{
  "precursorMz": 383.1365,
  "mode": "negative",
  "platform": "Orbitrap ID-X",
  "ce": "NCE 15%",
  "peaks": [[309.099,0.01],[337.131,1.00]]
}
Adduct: [M+HCOO]-
Neutral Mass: 338.1379
Candidate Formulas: C11H24ClN6O2P (-1.2 ppm), C18H18N4O3 (+1.2 ppm), C17H23ClN2O3 (-4.2 ppm), C12H19N8O2P (+4.3 ppm), C10H22F4N4O2S (-4.9 ppm); 26 CHNOPSFCl formulas within 5 ppm
Formula: C18H18N4O3
Fragments: 337.131 C18H17N4O3-
Groups: amide, methoxy, benzene ring
Smiles: CCOc1ccc(C(=O)Nc2cccc(-c3ncn[nH]3)c2)cc1OC
